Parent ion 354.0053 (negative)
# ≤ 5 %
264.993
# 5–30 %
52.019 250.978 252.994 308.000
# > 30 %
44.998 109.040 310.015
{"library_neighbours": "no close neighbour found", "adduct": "[M+HCOO]-", "candidate_formulas": "C13H9Cl2N3O2 (-0.3 ppm), C10H12ClNO6S (-0.9 ppm), C9HF6N5O (-4.6 ppm); 35 CHNOPSFCl formulas within 5 ppm", "formula": "C13H9Cl2N3O2", "fragments": "310.015 C13H10Cl2N3O2-, 308.000 C13H8Cl2N3O2-, 252.994 C11H7Cl2N2O-, 250.978 C11H5Cl2N2O-, 109.040 C5H5N2O-", "neutral_losses": "CH2O2 (formic acid from the adduct) to 308.000", "smiles": "Cn1c(=O)c(C#N)cn(Cc2ccc(Cl)c(Cl)c2)c1=O", "instrument": "Orbitrap ID-X", "collision_energy": "stepped or merged NCE 15/20/60"}
